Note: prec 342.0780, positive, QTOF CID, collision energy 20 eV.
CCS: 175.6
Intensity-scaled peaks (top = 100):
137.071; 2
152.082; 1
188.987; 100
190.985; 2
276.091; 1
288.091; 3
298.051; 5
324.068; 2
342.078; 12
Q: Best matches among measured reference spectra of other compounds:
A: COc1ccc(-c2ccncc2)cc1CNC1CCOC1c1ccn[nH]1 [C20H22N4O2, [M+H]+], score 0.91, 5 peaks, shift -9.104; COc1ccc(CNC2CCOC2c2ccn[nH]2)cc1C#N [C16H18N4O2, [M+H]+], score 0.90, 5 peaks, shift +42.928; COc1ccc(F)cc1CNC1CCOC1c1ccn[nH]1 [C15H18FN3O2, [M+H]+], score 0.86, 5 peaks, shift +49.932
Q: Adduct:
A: [M+H]+
Q: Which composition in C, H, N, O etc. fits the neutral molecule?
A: C15H17Cl2N3O2
Q: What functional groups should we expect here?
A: methoxy; secondary amine; benzene ring; pyrazole; aryl chloride
Q: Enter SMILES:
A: COc1cc(Cl)c(CNC2CCOC2c2ccn[nH]2)cc1Cl
